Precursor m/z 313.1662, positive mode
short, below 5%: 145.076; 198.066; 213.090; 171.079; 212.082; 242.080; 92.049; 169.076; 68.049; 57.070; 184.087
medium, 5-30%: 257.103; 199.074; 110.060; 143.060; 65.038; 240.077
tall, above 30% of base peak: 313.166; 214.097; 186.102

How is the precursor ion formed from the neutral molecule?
[M+H]+
Possible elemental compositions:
C17H20N4O2 (+1.0 ppm), C14H29FO2S2 (-1.2 ppm), C10H20N10S (-1.2 ppm), C11H26Cl2N6 (-2.2 ppm); 15 CHNOPSFCl formulas within 5 ppm
Provide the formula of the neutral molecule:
C17H20N4O2
Rings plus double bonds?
10
Structure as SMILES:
CCC(C)NC(=O)c1cc2c(=O)n3cccc(C)c3nc2n1C
Instrument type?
Orbitrap ID-X, MSn scans merged into one pseudo-MS2
Energy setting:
stepped or merged NCE 20/40/45/60
